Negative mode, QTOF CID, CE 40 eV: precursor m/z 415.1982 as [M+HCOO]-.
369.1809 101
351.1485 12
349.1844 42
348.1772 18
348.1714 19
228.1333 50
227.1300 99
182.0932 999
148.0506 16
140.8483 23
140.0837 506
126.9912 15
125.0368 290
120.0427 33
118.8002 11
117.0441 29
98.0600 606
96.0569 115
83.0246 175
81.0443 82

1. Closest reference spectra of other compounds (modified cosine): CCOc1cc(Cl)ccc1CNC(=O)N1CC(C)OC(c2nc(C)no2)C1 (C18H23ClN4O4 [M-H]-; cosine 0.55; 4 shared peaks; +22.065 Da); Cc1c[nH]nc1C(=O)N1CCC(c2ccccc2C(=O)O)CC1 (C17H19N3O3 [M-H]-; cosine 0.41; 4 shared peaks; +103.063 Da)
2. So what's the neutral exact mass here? 370.2005
3. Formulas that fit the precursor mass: C18H28F2N4S (-0.7 ppm), C20H26N4O3 (-1.3 ppm), C14H32Cl2N6O (-4.0 ppm), C18H25F3N4O (+5.3 ppm); 57 CHNOPSFCl formulas within 10 ppm
4. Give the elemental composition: C20H26N4O3
5. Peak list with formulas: 182.0932 C8H12N3O2-; 140.0837 C6H10N3O-; 98.0600 C5H8NO-
6. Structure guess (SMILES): Cc1nnc(C2CN(C(=O)NC3CC(c4ccccc4C)C3)CC(C)O2)o1
